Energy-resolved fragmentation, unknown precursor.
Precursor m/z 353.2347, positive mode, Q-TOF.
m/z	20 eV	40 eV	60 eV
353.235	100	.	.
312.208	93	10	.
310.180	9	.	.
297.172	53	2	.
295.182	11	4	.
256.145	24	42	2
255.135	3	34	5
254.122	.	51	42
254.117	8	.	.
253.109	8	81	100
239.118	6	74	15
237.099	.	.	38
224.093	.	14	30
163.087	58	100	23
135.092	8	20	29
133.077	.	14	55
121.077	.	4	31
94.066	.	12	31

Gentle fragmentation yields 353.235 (C21H29N4O+) as the main ion, while stronger fragmentation makes 253.109 (C14H13N4O+) the main ion.
Adduct	[M+H]+
Fragments	297.172 C17H21N4O+, 256.145 C15H18N3O+, 255.135 C15H17N3O+, 253.109 C14H13N4O+, 239.118 C15H15N2O+, 224.093 C14H12N2O+, 163.087 C9H11N2O+, 135.092 C8H11N2+
Formula	C21H28N4O
Name	1-tert-butyl-4-[2-methyl-4-(propan-2-yl)pyrimidine-5-carbonyl]-1,2,3,4-tetrahydroquinoxaline
Smiles	Cc1ncc(C(=O)N2CCN(C(C)(C)C)c3ccccc32)c(C(C)C)n1
